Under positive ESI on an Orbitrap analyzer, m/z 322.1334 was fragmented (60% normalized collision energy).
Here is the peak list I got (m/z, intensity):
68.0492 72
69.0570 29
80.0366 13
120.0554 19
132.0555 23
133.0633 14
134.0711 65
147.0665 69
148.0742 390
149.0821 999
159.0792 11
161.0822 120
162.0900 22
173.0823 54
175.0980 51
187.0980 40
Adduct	[M+H]+
Formula	C14H19N5O2S
Smiles	C1CN(S(=O)(=O)C2CC2)CCN1c1nccn2nc(C)cc12
